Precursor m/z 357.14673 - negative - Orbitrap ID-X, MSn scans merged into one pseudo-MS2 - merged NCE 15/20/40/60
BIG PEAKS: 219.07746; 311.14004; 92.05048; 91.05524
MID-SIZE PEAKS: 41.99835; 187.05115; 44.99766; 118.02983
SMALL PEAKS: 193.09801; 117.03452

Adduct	[M+HCOO]-
Candidate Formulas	C11H20N8OS (+1.4 ppm), C15H27ClF2S (-1.5 ppm), C16H25O4P (-1.7 ppm), C18H20N2O3 (+3.6 ppm), C16H17FN6 (-4.3 ppm); 18 CHNOPSFCl formulas within 5 ppm
Formula	C18H20N2O3
Fragments	311.14004 C18H19N2O3-; 219.07746 C11H11N2O3-; 92.05048 C6H6N-; 91.05524 C7H7-; 41.99835 CNO-
Smiles	COCCNC(=O)c1cccc(NC(=O)Cc2ccccc2)c1
